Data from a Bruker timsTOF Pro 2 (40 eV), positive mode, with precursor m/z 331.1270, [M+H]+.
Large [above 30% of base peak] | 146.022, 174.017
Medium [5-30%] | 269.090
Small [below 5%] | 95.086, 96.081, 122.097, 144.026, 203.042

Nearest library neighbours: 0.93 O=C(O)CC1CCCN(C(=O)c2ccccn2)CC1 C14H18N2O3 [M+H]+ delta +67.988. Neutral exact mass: 330.1191. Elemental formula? C15H17F3N2O3. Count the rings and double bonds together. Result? 7. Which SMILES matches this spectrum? O=C(O)CCC1CCCN(C(=O)c2ncccc2C(F)(F)F)C1.
